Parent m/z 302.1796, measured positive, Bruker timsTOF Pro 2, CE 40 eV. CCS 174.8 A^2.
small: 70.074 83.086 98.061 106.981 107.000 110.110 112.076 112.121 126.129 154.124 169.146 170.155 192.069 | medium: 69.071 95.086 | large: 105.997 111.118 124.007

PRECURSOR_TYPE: [M+H]+
Neutral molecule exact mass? 301.1712
Proposed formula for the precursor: C15H28NO3S+
What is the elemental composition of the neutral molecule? C15H27NO3S
What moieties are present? amide
SMILES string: C1C(C)CCC(NC(=O)CS(=O)(=O)C2CCCC2)C1C
